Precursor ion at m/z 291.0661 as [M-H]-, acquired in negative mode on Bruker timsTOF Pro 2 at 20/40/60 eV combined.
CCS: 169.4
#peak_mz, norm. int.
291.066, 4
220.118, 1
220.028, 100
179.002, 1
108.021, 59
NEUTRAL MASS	292.0727
FORMULA	C13H13ClN4O2
FRAGMENTS	220.028 C10H7ClN3O-; 108.021 C4H2N3O-
GROUPS	amide; benzene ring; pyrazole; aryl chloride
NAME	N-[1-(2-carbamoylethyl)-1H-pyrazol-3-yl]-3-chlorobenzamide
SMILES	NC(=O)CCn1ccc(NC(=O)c2cccc(Cl)c2)n1
